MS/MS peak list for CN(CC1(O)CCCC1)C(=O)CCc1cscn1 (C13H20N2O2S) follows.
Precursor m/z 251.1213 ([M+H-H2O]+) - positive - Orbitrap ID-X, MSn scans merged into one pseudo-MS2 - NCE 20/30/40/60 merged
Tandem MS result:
44.9794 28
70.9949 15
79.0539 2 C6H7+
81.0695 4 C6H9+
85.0106 28
89.0386 2
98.0058 15 C4H4NS+
112.0214 74 C5H6NS+
116.0162 3
140.0162 100 C6H6NOS+
144.0442 4
251.1212 18 C13H19N2OS+
